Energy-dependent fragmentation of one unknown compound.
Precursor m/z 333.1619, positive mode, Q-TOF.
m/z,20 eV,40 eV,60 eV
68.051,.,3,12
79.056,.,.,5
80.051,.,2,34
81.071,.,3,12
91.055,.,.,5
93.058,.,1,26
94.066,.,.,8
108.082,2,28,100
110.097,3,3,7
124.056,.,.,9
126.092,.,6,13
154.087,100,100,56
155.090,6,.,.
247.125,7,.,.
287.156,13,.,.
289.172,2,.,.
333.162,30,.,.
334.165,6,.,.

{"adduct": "[M+H]+", "fragments": "287.156 C17H20FN2O+; 126.092 C7H12NO+; 81.071 C6H9+; 68.051 C4H6N+", "formula": "C18H21FN2O3", "smiles": "O=C(O)C1CCC(C(=O)N2CCCc3cc(F)ccc32)N1C1CC1"}
